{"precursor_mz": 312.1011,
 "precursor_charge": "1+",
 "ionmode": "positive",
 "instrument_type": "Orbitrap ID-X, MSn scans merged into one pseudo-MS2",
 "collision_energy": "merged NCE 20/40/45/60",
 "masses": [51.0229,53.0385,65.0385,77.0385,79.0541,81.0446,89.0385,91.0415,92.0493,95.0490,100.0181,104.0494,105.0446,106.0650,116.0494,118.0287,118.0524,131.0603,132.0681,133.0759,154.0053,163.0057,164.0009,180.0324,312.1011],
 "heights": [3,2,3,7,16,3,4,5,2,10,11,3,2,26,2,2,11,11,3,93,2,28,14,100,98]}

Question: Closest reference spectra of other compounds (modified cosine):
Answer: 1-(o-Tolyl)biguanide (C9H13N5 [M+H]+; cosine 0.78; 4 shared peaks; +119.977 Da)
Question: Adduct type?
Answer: [M+H]+
Question: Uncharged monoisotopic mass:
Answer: 311.0938
Question: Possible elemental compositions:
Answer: C16H14ClN5 (+0.2 ppm), C8H17F4N3O3S (+3.7 ppm), C14H13N7S (-4.8 ppm); 22 CHNOPSFCl formulas within 5 ppm
Question: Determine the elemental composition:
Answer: C16H14ClN5
Question: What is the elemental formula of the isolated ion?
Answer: C16H15ClN5+
Question: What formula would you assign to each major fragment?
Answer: 180.0324 C8H7ClN3+; 163.0057 C8H4ClN2+; 133.0759 C8H9N2+
Question: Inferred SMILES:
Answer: Clc1ccc2ncnc(N3C4CCC3c3cn[nH]c3C4)c2c1
